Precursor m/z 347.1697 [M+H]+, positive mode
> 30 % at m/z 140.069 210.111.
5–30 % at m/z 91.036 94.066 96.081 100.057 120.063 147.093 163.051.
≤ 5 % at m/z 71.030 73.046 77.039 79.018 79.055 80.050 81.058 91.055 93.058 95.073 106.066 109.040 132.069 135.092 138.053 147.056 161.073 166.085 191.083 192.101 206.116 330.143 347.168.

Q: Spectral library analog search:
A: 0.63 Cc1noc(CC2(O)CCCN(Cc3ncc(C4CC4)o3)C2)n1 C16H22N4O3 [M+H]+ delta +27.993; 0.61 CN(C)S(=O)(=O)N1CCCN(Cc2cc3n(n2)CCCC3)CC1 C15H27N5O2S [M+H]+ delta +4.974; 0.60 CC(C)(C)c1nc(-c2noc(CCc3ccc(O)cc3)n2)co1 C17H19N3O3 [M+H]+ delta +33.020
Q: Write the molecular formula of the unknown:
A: C15H21F3N4O2
Q: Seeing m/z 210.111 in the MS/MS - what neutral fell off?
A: C6H7N3O
Q: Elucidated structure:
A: NC(=O)c1cc2n(n1)CC1(CCN(CCCC(F)(F)F)CC1)OC2
Q: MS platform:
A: Bruker timsTOF Pro 2
Q: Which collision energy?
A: 60 eV
Q: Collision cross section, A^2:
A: 182.0
